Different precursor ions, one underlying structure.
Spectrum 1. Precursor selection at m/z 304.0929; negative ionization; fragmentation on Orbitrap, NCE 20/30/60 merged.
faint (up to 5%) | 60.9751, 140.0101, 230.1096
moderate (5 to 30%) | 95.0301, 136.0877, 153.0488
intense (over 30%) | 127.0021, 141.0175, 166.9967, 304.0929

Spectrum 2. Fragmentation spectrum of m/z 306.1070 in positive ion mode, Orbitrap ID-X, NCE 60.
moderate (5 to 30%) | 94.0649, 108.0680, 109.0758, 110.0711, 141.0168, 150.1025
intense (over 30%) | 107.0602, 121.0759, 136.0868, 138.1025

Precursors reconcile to 305.1002 from 304.0929 as [M-H]-, 305.0997 from 306.1070 as [M+H]+.
Formula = C15H16FN3OS
Fragments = from the [M-H]- precursor, 166.9967 C8H4FOS-, 141.0175 C7H6FS-, 136.0877 C7H10N3-, 127.0021 C6H4FS-, 95.0301 C6H4F-
Smiles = Cn1nc2c(c1NC(=O)CSc1ccc(F)cc1)CCC2
